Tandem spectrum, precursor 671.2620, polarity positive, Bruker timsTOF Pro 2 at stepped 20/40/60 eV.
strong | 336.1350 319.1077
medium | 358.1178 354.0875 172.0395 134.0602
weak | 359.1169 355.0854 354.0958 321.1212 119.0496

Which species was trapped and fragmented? [2M+H]+
Empirical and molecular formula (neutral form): C19H17N3O3
Best-matching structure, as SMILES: CN(Cc1cccc(C(N)=O)c1)C(=O)c1ccc(-c2cnco2)cc1
State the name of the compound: N-[(3-carbamoylphenyl)methyl]-N-methyl-4-(1,3-oxazol-5-yl)benzamide
